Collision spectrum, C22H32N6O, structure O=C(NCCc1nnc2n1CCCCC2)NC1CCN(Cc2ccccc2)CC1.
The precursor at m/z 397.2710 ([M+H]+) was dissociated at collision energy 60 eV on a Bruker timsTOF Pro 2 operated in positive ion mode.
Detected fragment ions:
91.0548 ... 57 C7H7+; 108.0567 ... 12 C5H6N3+; 109.0642 ... 17; 122.0720 ... 29 C6H8N3+; 152.1191 ... 51 C8H14N3+; 164.1188 ... 87 C9H14N3+; 181.1451 ... 24 C9H17N4+; 207.1249 ... 100 C10H15N4O+
CCS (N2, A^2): 199.3
